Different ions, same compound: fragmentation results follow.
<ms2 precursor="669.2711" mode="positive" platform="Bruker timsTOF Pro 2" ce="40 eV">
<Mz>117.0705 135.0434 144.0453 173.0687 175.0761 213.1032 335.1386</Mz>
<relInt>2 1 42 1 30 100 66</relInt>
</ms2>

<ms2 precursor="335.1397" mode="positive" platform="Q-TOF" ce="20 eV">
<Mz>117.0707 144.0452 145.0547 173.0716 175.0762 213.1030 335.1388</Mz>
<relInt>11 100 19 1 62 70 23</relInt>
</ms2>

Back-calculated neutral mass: 334.1319 from 669.2711 as [2M+H]+, 334.1324 from 335.1397 as [M+H]+.
1. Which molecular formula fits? C20H18N2O3
2. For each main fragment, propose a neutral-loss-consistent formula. from the [M+H]+ precursor, 213.1030 C13H13N2O+, 175.0762 C11H11O2+, 145.0547 C9H7NO+, 144.0452 C9H6NO+, 117.0707 C9H9+
3. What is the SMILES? N#CCc1cccc(C(=O)N2CCCC2c2ccc3c(c2)OCO3)c1
